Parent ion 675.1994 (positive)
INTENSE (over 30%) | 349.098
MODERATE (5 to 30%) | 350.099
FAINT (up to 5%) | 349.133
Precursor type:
[2M+Na]+
Q: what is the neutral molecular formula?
C18H15FN2O3
Instrument:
Bruker timsTOF Pro 2
CE:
60 eV
Collision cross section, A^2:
260.1
